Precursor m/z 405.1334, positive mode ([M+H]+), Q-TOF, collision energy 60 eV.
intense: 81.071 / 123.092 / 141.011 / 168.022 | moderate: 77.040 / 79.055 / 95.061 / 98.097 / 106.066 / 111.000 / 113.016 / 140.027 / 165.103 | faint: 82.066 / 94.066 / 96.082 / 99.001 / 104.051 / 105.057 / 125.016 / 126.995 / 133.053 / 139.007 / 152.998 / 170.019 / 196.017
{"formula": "C19H21ClN4O4", "smiles": "Cc1nc(C2(NC(=O)CN3C(=O)COc4ccc(Cl)cc43)CCCCC2)no1", "name": "2-(6-chloro-3-oxo-3,4-dihydro-2H-1,4-benzoxazin-4-yl)-N-[1-(5-methyl-1,2,4-oxadiazol-3-yl)cyclohexyl]acetamide"}
